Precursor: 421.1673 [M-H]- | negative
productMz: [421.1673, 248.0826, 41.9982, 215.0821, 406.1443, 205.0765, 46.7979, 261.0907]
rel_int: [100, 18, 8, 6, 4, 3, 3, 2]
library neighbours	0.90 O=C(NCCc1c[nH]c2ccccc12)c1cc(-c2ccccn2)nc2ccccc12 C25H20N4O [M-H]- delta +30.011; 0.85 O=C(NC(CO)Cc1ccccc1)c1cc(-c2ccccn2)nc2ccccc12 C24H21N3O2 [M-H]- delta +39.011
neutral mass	422.1743
candidate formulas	C11H23F5N10S (-0.5 ppm), C26H22N4O2 (+0.7 ppm), C15H24F6N4O3 (-1.6 ppm), C21H30F4S2 (+4.9 ppm); 87 CHNOPSFCl formulas within 5 ppm
formula	C26H22N4O2
fragments	406.1443 C25H18N4O2-, 248.0826 C15H10N3O-, 215.0821 C12H11N2O2-, 41.9982 CNO-
neutral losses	CH3 (a methyl radical) to 406.1443
diagnostic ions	41.9982 = cyanate
groups	amide, methoxy, benzene ring, pyridine, indole
name	N-[2-(5-METHOXY-1H-INDOL-3-YL)ETHYL]-2-(PYRIDIN-2-YL)QUINOLINE-4-CARBOXAMIDE
smiles	COc1ccc2[nH]cc(CCNC(=O)c3cc(-c4ccccn4)nc4ccccc34)c2c1
instrument	Orbitrap ID-X
collision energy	20% (normalized)
